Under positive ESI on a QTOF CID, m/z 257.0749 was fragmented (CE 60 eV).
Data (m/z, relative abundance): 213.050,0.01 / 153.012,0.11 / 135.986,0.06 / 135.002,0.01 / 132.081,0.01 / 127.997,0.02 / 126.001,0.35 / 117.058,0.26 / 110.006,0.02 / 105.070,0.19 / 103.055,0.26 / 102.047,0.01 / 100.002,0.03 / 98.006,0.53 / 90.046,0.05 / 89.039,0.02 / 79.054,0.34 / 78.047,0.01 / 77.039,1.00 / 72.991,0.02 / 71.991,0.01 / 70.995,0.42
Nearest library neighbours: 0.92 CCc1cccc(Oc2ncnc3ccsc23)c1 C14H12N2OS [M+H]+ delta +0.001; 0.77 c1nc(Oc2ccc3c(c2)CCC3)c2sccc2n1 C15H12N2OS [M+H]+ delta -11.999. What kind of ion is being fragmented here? [M+H]+. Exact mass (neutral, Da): 256.0670. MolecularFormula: C14H12N2OS. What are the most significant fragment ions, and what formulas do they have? 153.012 C6H5N2OS+; 135.986 C6H2NOS+; 105.070 C8H9+; 103.055 C8H7+; 90.046 C7H6+; 79.054 C6H7+; 77.039 C6H5+. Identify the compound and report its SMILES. Cc1ccc(C)c(Oc2ncnc3ccsc23)c1.
